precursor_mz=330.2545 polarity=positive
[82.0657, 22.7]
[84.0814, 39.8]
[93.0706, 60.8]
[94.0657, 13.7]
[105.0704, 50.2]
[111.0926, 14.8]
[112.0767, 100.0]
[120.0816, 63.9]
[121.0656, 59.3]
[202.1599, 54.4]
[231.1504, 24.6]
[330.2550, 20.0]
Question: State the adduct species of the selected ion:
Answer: [M+H]+
Question: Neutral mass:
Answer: 329.2467
Question: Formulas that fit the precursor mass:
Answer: C20H31N3O (+1.6 ppm), C10H29F2N9O (+2.8 ppm), C19H36ClNO (-4.0 ppm), C15H31F4N3 (+5.5 ppm); 8 CHNOPSFCl formulas within 10 ppm
Question: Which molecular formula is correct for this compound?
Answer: C20H31N3O
Question: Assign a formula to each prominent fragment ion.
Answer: 120.0816 C8H10N+, 112.0767 C6H10NO+, 93.0706 C7H9+
Question: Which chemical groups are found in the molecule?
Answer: amide, secondary amine, tertiary amine, benzene ring, piperidine
Question: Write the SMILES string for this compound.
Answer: CC1CCCN(Cc2ccccc2CNC(=O)C2CCNCC2)C1
Question: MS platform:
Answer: Bruker timsTOF Pro 2
Question: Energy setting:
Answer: 40 eV
Question: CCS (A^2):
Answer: 182.6
